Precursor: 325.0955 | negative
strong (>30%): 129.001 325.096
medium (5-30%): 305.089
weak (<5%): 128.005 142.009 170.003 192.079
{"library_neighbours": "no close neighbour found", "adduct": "[M-H]-", "formula": "C11H17F3N4O2S", "neutral_losses": "FH (hydrogen fluoride) to 305.089", "smiles": "CC(C)CN(CC(F)(F)F)C(=O)CSc1n[nH]c(=O)n1C", "instrument": "Bruker timsTOF Pro 2", "collision_energy": "20 eV", "ccs": "165.6"}
